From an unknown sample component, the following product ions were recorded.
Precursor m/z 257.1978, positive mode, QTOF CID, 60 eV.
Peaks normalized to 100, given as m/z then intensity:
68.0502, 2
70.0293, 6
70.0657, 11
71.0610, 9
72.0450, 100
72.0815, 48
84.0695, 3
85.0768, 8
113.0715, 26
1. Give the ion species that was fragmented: [M+H]+
2. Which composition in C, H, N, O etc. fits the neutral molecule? C12H24N4O2
3. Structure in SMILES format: CC(C)C(N)C(=O)N1CCN(C(=O)N(C)C)CC1
